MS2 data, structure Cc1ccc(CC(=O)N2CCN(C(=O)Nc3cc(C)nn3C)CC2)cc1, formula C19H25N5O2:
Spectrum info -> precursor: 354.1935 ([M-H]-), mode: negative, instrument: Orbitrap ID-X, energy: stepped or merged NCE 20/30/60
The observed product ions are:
above 30% of base peak	217.134 / 222.136 / 354.193
5-30%	41.998 / 105.071 / 111.056 / 131.050
below 5%	110.072
